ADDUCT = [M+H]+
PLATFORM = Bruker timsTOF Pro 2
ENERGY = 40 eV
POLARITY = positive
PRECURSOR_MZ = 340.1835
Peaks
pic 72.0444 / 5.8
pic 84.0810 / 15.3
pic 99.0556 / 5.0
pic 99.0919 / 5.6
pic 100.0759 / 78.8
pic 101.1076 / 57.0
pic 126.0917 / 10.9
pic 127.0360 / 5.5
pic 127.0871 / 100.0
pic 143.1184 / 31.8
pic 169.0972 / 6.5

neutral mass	339.1758
precursor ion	C17H24F2N3O2+
fragments	169.0972 C8H13N2O2+; 143.1184 C7H15N2O+; 127.0871 C6H11N2O+; 126.0917 C7H12NO+; 101.1076 C5H13N2+; 100.0759 C5H10NO+; 84.0810 C5H10N+; 72.0444 C3H6NO+
formula	C17H23F2N3O2
rdbe	7
groups	amide, urea, benzene ring, aryl fluoride
smiles	CC(=O)N1CCCN(C(=O)NCC(C)c2ccc(F)c(F)c2)CC1
